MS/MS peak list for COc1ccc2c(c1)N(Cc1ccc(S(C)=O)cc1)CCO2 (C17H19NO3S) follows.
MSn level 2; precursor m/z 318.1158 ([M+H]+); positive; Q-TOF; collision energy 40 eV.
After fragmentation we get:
mz         height (%)
107.0493   11
134.0601   6
137.0424   32
138.0140   15
150.0556   48
164.0714   10
165.0791   100
303.0919   6
CCS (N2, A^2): 176.8
